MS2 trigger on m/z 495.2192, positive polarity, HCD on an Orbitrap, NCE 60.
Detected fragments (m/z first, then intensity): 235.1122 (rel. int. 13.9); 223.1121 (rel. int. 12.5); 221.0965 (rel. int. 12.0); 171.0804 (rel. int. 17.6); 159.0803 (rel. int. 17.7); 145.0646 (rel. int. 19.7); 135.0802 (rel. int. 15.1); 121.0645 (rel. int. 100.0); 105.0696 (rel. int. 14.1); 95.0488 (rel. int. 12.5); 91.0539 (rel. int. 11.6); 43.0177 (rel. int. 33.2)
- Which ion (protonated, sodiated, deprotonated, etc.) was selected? [M+H]+
- Suggest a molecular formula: C26H32F2O7
- What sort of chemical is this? Lipids and lipid-like molecules > Steroids and steroid derivatives > Pregnane steroids
- Substance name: fluocinonide
- Elucidated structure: CC(=O)OCC(=O)C12OC(C)(C)OC1CC1C3CC(F)C4=CC(=O)C=CC4(C)C3(F)C(O)CC12C
